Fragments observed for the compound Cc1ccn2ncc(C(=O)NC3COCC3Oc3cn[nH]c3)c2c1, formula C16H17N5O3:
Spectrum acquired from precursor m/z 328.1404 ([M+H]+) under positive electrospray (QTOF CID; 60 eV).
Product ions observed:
77.039=21%,78.035=2%,92.050=3%,104.050=24%,131.061=30%,159.055=100%
CCS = 174.2
